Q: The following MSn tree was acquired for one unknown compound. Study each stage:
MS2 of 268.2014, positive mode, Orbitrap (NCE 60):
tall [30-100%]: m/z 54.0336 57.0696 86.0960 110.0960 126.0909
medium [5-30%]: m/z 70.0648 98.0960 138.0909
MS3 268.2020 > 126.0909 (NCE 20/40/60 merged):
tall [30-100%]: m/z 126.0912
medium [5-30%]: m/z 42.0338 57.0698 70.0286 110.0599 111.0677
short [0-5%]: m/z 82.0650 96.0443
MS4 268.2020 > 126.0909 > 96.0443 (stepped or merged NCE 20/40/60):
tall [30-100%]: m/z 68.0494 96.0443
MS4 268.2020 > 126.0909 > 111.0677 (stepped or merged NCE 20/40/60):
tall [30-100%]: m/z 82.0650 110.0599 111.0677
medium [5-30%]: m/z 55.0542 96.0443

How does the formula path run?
C14H26N3O2+ -(C7H14N2O)-> C7H12NO+ -(C2H6)-> C5H6NO+
C14H26N3O2+ -(C7H14N2O)-> C7H12NO+ -(CH3)-> C6H9NO+
- How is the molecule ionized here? [M+H]+
- Top-ranked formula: C14H25N3O2
- Please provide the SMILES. CC(C)C(C)(NCc1nc(C(C)(C)C)co1)C(N)=O
